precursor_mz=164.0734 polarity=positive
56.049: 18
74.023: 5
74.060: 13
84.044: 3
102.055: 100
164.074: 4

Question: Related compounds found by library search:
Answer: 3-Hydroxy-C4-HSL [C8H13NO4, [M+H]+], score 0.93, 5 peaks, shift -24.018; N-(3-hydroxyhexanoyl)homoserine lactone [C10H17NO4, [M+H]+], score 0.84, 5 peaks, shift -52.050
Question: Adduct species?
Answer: [M]+
Question: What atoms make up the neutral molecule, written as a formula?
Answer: C6H14NO2S+
Question: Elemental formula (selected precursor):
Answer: C6H14NO2S+
Question: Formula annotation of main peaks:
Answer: 102.055 C4H8NO2+, 84.044 C4H6NO+, 74.060 C3H8NO+, 74.023 C2H4NO2+, 56.049 C3H6N+
Question: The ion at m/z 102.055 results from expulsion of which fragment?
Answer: C2H6S
Question: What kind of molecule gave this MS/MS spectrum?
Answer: Amino acids, peptides, and analogues
Question: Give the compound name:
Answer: S-Methyl-L-methionine
Question: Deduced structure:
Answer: C[S+](C)CCC(N)C(=O)O
Question: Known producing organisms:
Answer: Arabidopsis thaliana
Question: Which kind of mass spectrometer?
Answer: Orbitrap ID-X
Question: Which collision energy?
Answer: NCE 15
